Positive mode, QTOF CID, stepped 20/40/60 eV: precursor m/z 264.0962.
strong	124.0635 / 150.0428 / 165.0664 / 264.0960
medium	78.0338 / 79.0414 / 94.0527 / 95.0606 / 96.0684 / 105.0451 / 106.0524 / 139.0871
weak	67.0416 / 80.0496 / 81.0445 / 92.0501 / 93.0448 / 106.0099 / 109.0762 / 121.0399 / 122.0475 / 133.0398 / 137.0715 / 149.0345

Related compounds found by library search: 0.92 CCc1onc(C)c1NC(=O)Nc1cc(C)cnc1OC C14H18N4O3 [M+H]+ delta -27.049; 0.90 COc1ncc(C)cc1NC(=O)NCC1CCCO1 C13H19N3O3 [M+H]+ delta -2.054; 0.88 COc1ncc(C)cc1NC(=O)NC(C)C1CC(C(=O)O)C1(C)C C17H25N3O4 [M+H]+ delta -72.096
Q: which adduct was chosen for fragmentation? [M+H]+
Exact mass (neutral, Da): 263.0882
Composition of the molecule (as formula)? C10H12F3N3O2
Write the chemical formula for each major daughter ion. 165.0664 C8H9N2O2+, 150.0428 C7H6N2O2+, 139.0871 C7H11N2O+, 124.0635 C6H8N2O+, 105.0451 C6H5N2+, 96.0684 C5H8N2+, 95.0606 C5H7N2+, 94.0527 C5H6N2+
Elucidated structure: COc1ncc(C)cc1NC(=O)NCC(F)(F)F
